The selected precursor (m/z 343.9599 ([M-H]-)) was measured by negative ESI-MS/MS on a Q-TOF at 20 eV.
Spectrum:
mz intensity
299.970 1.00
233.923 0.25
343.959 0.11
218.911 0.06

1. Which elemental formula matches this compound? C12H12BrNO4S
2. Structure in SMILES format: O=C(O)c1ccc(S(=O)(=O)NC2CC=CC2)c(Br)c1
